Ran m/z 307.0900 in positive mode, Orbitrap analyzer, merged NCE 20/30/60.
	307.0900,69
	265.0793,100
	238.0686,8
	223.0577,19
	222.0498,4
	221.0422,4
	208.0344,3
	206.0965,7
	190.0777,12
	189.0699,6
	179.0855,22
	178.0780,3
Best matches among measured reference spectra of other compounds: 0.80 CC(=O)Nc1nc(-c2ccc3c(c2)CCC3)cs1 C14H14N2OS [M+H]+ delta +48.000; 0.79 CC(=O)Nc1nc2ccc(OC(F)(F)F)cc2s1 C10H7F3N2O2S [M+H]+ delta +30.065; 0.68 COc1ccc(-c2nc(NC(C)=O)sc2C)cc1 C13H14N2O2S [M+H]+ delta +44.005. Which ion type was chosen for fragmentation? [M+H]+. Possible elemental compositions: C18H14N2OS (+0.1 ppm), C10H10N8O4 (+0.7 ppm), C15H12F2N2O3 (+3.7 ppm), C13H14F4N2S (+4.4 ppm); 26 CHNOPSFCl formulas within 5 ppm. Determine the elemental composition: C18H14N2OS. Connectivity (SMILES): CC(=O)Nc1nc(-c2ccc3c(c2)Cc2ccccc2-3)cs1.
